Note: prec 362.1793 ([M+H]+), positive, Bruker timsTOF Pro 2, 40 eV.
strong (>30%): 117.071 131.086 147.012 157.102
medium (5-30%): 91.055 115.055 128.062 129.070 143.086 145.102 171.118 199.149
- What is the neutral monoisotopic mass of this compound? 361.1712
- What's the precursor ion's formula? C20H28NO3S+
- What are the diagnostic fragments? 91.055 = benzyl/tropylium
- Assigned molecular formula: C20H27NO3S
- IHD? 8
- SMILES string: CS(=O)(=O)C1(C(=O)N2CCCC3(CCCCc4ccccc43)C2)CC1
